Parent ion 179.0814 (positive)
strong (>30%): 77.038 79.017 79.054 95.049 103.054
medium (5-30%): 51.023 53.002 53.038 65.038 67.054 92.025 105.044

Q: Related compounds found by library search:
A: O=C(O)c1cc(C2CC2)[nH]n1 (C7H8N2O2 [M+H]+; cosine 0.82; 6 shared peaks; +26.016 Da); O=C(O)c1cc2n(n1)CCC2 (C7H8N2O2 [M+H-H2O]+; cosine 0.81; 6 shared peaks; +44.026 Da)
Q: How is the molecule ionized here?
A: [M+H]+
Q: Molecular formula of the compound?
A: C9H10N2O2
Q: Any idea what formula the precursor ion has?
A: C9H11N2O2+
Q: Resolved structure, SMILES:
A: c1(C(=O)O)cc2n(n1)CC1(CC1)C2
Q: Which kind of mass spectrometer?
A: Orbitrap ID-X
Q: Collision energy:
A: NCE 60%
